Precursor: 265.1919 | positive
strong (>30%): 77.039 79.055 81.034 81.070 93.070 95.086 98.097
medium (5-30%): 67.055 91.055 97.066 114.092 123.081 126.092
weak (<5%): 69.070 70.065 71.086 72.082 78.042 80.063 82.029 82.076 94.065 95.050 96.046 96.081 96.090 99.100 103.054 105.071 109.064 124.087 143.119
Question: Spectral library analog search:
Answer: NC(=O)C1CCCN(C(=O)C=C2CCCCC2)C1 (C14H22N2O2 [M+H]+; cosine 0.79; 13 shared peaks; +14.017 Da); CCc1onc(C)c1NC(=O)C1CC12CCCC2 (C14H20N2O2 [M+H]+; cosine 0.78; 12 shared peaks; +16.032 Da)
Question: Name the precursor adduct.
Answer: [M+H]+
Question: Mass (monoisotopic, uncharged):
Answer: 264.1838
Question: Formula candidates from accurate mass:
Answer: C13H29O3P (-3.1 ppm), C15H24N2O2 (+3.2 ppm), C10H25ClN6 (+6.4 ppm), C8H21FN8O (+9.0 ppm), C12H28N2O2S (-9.6 ppm); 8 CHNOPSFCl formulas within 10 ppm
Question: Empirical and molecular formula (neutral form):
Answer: C15H24N2O2
Question: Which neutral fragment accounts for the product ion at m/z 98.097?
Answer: C9H13NO2
Question: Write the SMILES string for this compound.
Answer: CC1CCC(C(N)=O)CN1C(=O)C=C1CCCCC1
Question: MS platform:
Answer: Bruker timsTOF Pro 2
Question: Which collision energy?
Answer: 60 eV
Question: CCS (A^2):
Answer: 164.2
